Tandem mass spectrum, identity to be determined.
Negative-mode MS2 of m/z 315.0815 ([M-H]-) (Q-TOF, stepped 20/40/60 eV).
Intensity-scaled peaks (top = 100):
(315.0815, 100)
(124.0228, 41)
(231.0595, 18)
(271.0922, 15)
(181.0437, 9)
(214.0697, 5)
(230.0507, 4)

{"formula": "C16H16N2O3S", "smiles": "CN(Cc1ccc(C(=O)O)cc1)C(=O)c1csc(C2CC2)n1"}
